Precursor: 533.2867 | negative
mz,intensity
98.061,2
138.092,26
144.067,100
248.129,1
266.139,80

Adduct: [2M-H]-
Formula: C14H21NO4
Groups: carboxylic acid, amide, alcohol, piperidine
Smiles: O=C(CC1=CCCCC1)N1CCC(O)(C(=O)O)CC1
Instrument: Bruker timsTOF Pro 2
Collision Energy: 60 eV
Ccs: 235.5
